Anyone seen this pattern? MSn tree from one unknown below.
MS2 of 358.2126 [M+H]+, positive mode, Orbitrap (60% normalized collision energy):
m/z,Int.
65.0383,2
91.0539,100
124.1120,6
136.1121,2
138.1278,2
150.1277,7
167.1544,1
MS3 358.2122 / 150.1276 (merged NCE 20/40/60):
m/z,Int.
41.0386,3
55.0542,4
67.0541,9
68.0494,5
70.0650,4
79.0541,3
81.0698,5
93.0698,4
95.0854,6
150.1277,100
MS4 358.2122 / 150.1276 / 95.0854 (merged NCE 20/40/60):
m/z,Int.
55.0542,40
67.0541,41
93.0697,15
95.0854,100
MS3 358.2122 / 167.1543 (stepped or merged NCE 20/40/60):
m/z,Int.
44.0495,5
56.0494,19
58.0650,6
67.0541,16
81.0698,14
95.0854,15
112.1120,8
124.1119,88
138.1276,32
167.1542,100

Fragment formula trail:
C20H28N3O3+, minus C10H12N2O3 gives C10H16N+, minus C3H5N gives C7H11+
C20H28N3O3+, minus C10H9NO3 gives C10H19N2+
FORMULA	C20H27N3O3
SMILES	O=C(NCC(=O)N1CC(N2CC3CCCC3C2)C1)OCc1ccccc1
